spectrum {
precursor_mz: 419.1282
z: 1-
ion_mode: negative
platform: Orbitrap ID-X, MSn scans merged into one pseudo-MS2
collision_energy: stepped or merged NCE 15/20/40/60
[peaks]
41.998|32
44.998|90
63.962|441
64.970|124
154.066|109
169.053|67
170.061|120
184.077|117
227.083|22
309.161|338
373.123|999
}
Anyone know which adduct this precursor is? [M+HCOO]-. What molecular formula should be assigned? C19H22N2O4S. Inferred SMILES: S1(=O)(=O)CCC(CNC(=O)c2cncc(-c3ccc(OC)cc3)c2)CC1.
